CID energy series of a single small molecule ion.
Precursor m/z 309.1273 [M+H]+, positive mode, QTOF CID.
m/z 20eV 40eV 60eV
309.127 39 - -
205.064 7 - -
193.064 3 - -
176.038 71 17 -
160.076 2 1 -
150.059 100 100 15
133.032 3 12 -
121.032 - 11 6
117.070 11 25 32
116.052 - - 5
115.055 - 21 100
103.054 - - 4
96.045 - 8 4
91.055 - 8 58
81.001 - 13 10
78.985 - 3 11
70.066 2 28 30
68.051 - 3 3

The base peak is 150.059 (C5H12NO2S+) when the collision energy is low and 115.055 (C9H7+) when it is high.
- Which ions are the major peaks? 176.038 C6H10NO3S+, 150.059 C5H12NO2S+, 133.032 C5H9O2S+, 121.032 C4H9O2S+, 117.070 C9H9+, 115.055 C9H7+, 91.055 C7H7+, 81.001 CH5O2S+
- What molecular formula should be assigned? C15H20N2O3S
- Output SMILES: CS(=O)(=O)C1CCN(C(=O)NCC2Cc3ccccc32)C1
